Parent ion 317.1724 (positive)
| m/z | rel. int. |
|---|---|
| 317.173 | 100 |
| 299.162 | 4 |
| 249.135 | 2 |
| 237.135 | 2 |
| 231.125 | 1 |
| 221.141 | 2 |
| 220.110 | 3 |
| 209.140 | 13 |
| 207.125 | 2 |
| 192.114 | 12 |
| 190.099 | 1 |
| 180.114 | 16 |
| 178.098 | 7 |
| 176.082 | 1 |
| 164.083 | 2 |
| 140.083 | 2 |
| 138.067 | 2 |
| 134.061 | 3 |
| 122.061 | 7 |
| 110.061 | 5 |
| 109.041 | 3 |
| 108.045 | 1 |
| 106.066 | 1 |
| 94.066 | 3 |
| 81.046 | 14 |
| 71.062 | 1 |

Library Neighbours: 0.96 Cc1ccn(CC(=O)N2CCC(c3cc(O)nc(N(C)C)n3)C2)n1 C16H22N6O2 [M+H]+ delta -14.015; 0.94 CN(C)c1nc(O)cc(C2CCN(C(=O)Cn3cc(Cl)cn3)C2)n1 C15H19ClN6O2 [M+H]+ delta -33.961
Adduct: [M+H]+
Candidate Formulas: C15H20N6O2 (+1.1 ppm), C9H26Cl2N8 (-2.0 ppm), C20H22F2O (+4.0 ppm); 31 CHNOPSFCl formulas within 10 ppm
Formula: C15H20N6O2
Neutral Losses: H2O (water) to 299.162
Groups: amide, pyrrolidine, pyrazole, pyrimidine
Smiles: CN(C)c1nc(O)cc(C2CCN(C(=O)Cn3cccn3)C2)n1
Instrument: Bruker timsTOF Pro 2
Collision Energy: 20/40/60 eV combined
Ccs: 165.2
